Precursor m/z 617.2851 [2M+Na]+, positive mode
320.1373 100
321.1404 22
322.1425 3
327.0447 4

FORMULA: C17H19N3O2
FRAGMENTS: 320.1373 C17H19N3NaO2+
INSTRUMENT: Bruker timsTOF Pro 2
COLLISION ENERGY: 20/40/60 eV combined
CCS: 250.3
